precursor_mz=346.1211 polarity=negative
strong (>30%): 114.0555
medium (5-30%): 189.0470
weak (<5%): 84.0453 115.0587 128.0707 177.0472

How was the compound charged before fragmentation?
[M-H]-
What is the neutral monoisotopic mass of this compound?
347.1281
Anyone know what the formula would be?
C17H18FN3O4
Fragment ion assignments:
189.0470 C10H6FN2O-; 114.0555 C5H8NO2-
Annotated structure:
O=C(O)C1CCN(C(=O)CCCc2nc(-c3ccc(F)cc3)no2)C1
Which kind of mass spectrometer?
Bruker timsTOF Pro 2
Which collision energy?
40 eV
Collision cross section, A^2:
195.0
